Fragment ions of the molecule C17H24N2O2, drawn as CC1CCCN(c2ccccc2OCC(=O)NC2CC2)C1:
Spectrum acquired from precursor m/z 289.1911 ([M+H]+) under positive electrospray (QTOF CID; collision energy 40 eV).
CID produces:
strong (>30%): 134.060 [C8H8NO+] 162.092 [C10H12NO+] 176.107 [C11H14NO+] 190.123 [C12H16NO+] 204.138 [C13H18NO+]
medium (5-30%): 120.045 [C7H6NO+] 136.076 [C8H10NO+] 188.107 [C12H14NO+]
